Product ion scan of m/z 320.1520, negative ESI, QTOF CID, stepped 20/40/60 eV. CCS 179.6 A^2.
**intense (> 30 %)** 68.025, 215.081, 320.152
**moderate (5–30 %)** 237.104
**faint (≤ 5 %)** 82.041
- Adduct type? [M-H]-
- So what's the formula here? C18H19N5O
- Annotated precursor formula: C18H18N5O-
- Determine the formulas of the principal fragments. 237.104 C15H13N2O-, 215.081 C10H9N5O-, 68.025 C2H2N3-
- Functional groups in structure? amide, benzene ring, pyridine
- Which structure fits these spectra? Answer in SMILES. Cc1ccc(CC(NC(=O)Cn2cncn2)c2ccccn2)cc1
- Identified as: N-[2-(4-methylphenyl)-1-(pyridin-2-yl)ethyl]-2-(1H-1,2,4-triazol-1-yl)acetamide
